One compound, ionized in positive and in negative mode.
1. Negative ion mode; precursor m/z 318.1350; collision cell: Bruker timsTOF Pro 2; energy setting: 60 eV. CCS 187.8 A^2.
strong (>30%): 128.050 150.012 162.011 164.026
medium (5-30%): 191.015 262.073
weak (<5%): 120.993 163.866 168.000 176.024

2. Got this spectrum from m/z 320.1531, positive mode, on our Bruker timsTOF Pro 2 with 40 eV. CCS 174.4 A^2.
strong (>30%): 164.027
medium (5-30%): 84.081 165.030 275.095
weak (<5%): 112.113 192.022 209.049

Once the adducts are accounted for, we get 319.1423 from 318.1350 as [M-H]-; 319.1458 from 320.1531 as [M+H]+.
FORMULA	C17H22ClN3O
FRAGMENTS	from the [M-H]- precursor, 262.073 C13H13ClN3O-; 191.015 C10H6ClNO-; 162.011 C9H5ClN-; 150.012 C8H5ClN-; 128.050 C9H6N-
SMILES	CN(C)C1CCCC1NC(=O)Cc1c[nH]c2ccc(Cl)cc12
NAME	2-(5-chloro-1H-indol-3-yl)-N-[(1R,2R)-2-(dimethylamino)cyclopentyl]acetamide
